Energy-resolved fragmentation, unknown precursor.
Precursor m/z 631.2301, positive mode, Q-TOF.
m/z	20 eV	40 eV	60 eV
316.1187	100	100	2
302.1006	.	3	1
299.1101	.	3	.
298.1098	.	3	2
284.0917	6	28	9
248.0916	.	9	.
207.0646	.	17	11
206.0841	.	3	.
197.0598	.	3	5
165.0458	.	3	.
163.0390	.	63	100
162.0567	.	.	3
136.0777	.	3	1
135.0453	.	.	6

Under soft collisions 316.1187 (C17H18NO5+) leads; under hard collisions 163.0390 (C9H7O3+) leads.
adduct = [2M+H]+
fragments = 316.1187 C17H18NO5+; 284.0917 C16H14NO4+; 207.0646 C11H11O4+; 163.0390 C9H7O3+
formula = C17H17NO5
name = methyl 3-[2-(furan-2-yl)morpholine-4-carbonyl]benzoate
smiles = c1(C2CN(C(=O)c3cccc(C(=O)OC)c3)CCO2)ccco1
